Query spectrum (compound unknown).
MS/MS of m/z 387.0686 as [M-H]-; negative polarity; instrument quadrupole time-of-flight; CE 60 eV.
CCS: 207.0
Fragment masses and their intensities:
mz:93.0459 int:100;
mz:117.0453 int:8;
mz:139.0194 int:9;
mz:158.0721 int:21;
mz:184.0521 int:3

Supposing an [M-H]- ion, M works out to 387.0686 + 1.0073 = 388.0759 Da.
formula_candidates=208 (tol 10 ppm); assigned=C18H17ClN4O2S; error=-0.5 ppm; rdbe=12
With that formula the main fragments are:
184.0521 C10H6N3O-, loss of C8H10ClNOS
158.0721 C9H8N3-, loss of C9H8ClNO2S
93.0459 C5H5N2-, loss of C13H11ClN2O2S
Substructures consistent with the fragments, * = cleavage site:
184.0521 *C(=O)c1cnn(-c2ccccn2)c1C
158.0721 *c1cnn(-c2ccccn2)c1C
Structure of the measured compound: N-[4-chloro-3-(methanesulfinylmethyl)phenyl]-5-methyl-1-(pyridin-2-yl)-1H-pyrazole-4-carboxamide, C18H17ClN4O2S, Cc1c(C(=O)Nc2ccc(Cl)c(CS(C)=O)c2)cnn1-c1ccccn1.
